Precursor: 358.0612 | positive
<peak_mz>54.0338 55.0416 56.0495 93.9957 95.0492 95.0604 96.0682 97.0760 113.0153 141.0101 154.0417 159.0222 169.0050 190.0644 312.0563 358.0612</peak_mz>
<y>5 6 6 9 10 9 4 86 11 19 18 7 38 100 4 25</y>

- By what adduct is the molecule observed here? [M+H]+
- State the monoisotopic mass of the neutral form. 357.0550
- Formulas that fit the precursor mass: C9H17Cl2N7O2S (-0.6 ppm), C14H16ClN3O4S (-3.0 ppm), C9H13F2N5O6S (-4.3 ppm); 68 CHNOPSFCl formulas within 5 ppm
- Give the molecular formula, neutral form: C14H16ClN3O4S
- Best-matching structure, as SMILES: Cc1cnn(C)c1S(=O)(=O)N(C)C(C(=O)O)c1ccccc1Cl
- Instrument: Orbitrap ID-X
- Which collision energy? merged NCE 20/30/60
